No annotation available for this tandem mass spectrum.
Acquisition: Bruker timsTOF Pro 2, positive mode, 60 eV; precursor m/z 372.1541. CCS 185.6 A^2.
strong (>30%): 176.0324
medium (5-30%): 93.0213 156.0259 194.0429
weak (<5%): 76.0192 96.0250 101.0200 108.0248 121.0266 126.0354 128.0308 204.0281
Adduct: [M+H]+
Formula: C17H20F3N3O3
Smiles: O=C(NC1CC1)C1CCCN(C(=O)c2ccc(OCC(F)(F)F)cn2)C1
